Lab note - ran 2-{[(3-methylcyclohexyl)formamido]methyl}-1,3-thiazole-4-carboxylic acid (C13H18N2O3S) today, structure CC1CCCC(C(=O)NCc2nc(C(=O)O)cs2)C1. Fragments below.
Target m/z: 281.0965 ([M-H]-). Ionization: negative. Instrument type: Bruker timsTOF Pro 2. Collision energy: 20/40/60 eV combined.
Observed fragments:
(70.9827 3)
(113.0183 55)
(196.0800 18)
(203.1176 4)
(237.1060 100)
(281.0970 3)
